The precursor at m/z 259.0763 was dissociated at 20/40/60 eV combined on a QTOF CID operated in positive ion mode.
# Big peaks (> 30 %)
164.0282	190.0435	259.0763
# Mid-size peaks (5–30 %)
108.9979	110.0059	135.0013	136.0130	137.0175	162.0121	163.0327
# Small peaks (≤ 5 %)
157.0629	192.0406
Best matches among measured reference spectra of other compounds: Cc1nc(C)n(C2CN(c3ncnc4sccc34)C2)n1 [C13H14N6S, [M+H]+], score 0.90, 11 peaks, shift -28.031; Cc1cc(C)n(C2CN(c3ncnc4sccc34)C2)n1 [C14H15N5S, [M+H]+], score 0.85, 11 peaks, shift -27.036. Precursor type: [M+H]+. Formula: C11H10N6S. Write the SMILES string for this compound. N1(c2ncnc3sccc23)CC(n2cncn2)C1.
